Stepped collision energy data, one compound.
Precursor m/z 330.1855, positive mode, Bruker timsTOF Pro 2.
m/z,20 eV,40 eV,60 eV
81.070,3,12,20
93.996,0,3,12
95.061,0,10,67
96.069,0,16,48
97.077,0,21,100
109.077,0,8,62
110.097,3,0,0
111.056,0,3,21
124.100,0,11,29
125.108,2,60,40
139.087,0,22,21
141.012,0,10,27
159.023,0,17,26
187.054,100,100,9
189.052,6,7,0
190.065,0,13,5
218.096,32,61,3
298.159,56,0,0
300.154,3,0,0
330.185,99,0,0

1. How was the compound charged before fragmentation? [M+H]+
2. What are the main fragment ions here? 298.159 C14H24N3O2S+, 218.096 C8H16N3O2S+, 141.012 C5H5N2OS+, 125.108 C7H13N2+, 124.100 C7H12N2+, 109.077 C6H9N2+, 97.077 C5H9N2+, 96.069 C5H8N2+
3. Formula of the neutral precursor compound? C15H27N3O3S
4. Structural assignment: CCn1nc(C)c(S(=O)(=O)N(C)C2CCC(OC)CC2)c1C
5. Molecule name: 1-ethyl-N-(4-methoxycyclohexyl)-N,3,5-trimethyl-1H-pyrazole-4-sulfonamide
